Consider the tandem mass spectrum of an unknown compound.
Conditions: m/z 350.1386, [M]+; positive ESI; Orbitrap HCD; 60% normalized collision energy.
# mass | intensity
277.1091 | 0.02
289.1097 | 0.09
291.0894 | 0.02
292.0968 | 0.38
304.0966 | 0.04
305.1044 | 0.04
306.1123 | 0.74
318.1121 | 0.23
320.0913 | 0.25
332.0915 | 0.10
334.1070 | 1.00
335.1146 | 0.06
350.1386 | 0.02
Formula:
C21H20NO4+
Annotated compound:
13-Methylberberine
Compound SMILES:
COc1ccc2c(C)c3[n+](cc2c1OC)CCc1cc2c(cc1-3)OCO2
Literature-reported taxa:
Corydalis solida
